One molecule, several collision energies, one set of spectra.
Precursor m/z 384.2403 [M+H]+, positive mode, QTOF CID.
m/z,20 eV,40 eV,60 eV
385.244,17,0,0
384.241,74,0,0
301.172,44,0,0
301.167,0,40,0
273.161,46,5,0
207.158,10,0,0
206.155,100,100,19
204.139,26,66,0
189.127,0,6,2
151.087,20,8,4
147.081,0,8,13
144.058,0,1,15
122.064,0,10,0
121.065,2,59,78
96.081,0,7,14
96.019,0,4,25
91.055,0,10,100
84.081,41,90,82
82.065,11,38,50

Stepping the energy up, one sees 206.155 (C13H20NO+) lose its lead to 91.055 (C7H7+).
Formula: C21H29N5O2
Smiles: COc1ccccc1CC1CCN(C(=O)c2cn(C3CCNCC3)nn2)CC1
Name: 4-[(2-methoxyphenyl)methyl]-1-[1-(piperidin-4-yl)-1H-1,2,3-triazole-4-carbonyl]piperidine
